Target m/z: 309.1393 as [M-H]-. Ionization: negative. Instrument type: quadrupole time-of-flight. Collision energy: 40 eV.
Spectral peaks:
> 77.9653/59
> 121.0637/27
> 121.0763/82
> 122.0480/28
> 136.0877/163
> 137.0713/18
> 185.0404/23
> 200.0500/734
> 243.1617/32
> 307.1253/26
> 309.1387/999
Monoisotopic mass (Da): 310.1463
Looking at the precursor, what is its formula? C14H21N4O2S-
Main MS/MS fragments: 200.0500 C7H10N3O2S-; 121.0763 C7H9N2-; 77.9653 NO2S-
Deduce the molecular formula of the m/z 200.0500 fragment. C7H10N3O2S-
Q: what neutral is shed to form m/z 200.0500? C7H11N
What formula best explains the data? C14H22N4O2S
Double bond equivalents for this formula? 6
Moieties: secondary amine; sulfonamide; pyrrolidine; pyrazole
Give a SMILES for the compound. O=S(=O)(NC12CCCC1NCC2)c1cc(C2CC2)nn1C
